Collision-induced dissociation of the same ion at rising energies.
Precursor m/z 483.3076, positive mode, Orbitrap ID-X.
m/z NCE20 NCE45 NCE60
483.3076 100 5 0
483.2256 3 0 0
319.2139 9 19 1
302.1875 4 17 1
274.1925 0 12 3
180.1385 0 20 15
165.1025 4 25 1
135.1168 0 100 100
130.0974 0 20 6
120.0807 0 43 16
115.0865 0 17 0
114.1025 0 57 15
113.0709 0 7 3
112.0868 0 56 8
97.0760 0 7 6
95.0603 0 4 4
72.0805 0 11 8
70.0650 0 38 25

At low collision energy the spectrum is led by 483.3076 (C26H39N6O3+); at high energy, 135.1168 (C10H15+) takes over.
1. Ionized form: [M+H]+
2. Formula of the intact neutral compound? C26H38N6O3
3. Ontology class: Organic acids and derivatives > Carboxylic acids and derivatives > Amino acids, peptides, and analogues
4. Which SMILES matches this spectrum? NC(=O)C(Cc1ccccc1)NC(=O)C(CCCN=C(N)N)NC(=O)C12CC3CC(CC(C3)C1)C2
